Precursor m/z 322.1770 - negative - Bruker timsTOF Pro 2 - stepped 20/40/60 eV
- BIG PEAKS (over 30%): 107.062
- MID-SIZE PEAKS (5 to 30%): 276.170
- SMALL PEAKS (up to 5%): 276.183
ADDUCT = [M+HCOO]-
FORMULA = C15H23N3O2
FRAGMENTS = 276.170 C15H22N3O2-, 107.062 C6H7N2-
NEUTRAL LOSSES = CH2O2 (formic acid from the adduct) to 276.170
SMILES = Cc1ccc(NC(=O)NCC2CCOC2C(C)C)cn1
